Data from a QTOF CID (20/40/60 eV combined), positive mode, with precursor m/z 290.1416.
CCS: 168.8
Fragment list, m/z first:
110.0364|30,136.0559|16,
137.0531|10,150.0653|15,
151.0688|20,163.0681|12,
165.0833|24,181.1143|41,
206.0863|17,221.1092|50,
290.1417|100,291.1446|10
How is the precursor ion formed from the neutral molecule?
[M+H]+
Monoisotopic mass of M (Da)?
289.1339
Formula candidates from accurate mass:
C14H16FN5O (+1.5 ppm), C13H23NO4S (-1.6 ppm), C11H17F2N5O2 (-2.4 ppm), C8H21ClFN5O3 (+9.1 ppm); 21 CHNOPSFCl formulas within 10 ppm
Suggest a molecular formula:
C14H16FN5O
Fragment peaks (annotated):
221.1092 C12H14FN2O+, 181.1143 C10H14FN2+, 165.0833 C9H10FN2+, 151.0688 C8H8FN2+, 110.0364 C4H4N3O+
Identify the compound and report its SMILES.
CN1CCCN(C(=O)Cn2cncn2)c2ccc(F)cc21
